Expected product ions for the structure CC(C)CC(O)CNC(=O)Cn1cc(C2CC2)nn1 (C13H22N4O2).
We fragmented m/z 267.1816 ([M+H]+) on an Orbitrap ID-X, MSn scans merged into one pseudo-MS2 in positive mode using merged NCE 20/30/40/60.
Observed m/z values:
{"peakList": [[41.039, 16, "C3H5+"], [55.054, 80, "C4H7+"], [57.070, 9, "C4H9+"], [65.038, 12, "C5H5+"], [67.054, 35, "C5H7+"], [69.045, 24], [70.065, 15, "C4H8N+"], [81.070, 15, "C6H9+"], [83.085, 38, "C6H11+"], [94.065, 65, "C6H8N+"], [100.112, 30, "C6H14N+"], [112.075, 9, "C6H10NO+"], [113.107, 12], [126.066, 72], [139.086, 15], [155.118, 27], [208.144, 100], [221.165, 11], [267.182, 51, "C13H23N4O2+"]]}
